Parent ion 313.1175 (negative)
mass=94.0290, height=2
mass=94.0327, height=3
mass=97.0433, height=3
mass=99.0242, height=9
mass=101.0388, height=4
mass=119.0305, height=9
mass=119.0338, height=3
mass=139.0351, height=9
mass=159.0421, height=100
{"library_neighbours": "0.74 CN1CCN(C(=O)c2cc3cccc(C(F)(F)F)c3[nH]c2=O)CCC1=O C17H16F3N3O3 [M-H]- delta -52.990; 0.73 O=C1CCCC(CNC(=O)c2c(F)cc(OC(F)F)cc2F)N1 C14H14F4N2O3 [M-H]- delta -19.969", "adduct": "[M-H]-", "formula": "C15H17F3N2O2", "fragments": "159.0421 C8H6F3-; 119.0305 C8H4F-; 99.0242 C8H3-", "smiles": "Cc1ccc(C(=O)NCC2CCCC(=O)N2)cc1C(F)(F)F", "instrument": "Bruker timsTOF Pro 2", "collision_energy": "60 eV", "ccs": "175.0"}
